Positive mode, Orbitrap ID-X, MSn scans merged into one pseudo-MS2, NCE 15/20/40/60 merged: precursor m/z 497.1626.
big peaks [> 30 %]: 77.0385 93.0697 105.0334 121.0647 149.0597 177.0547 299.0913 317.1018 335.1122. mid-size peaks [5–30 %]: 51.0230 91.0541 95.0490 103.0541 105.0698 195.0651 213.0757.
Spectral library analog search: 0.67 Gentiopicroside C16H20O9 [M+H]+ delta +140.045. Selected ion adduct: [M+Na]+. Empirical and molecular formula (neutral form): C21H30O12.
